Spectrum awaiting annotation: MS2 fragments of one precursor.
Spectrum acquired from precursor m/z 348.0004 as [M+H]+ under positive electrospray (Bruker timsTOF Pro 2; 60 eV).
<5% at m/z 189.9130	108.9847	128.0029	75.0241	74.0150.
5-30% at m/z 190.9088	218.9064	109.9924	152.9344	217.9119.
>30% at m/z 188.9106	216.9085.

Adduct [M+H]+ -> M = 348.0004 - 1.0073 = 346.9931 Da
Allowing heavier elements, C13H15BrClNO3 fits at +2.1 ppm (RDBE 6).
The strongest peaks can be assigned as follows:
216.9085 C7H3BrClO+, loss of C6H13NO2
188.9106 C6H3BrCl+, loss of C7H13NO3
152.9344 C6H2Br+, loss of C7H14ClNO3
109.9924 C6H3Cl+, loss of C7H13BrNO3
108.9847 C6H2Cl+, loss of C7H14BrNO3
Formula C13H15BrClNO3 - structure CCOC(=O)CC(C)NC(=O)c1cccc(Br)c1Cl.
